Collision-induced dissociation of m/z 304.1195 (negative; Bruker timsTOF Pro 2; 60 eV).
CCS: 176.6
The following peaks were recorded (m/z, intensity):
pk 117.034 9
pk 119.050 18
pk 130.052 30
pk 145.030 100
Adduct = [M-H]-
Formula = C16H19NO5
Fragments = 145.030 C9H5O2-, 130.052 C5H8NO3-, 119.050 C8H7O-, 117.034 C8H5O-
Smiles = O=C(O)C1COCCN1C(=O)Cc1ccc2c(c1)CCCO2
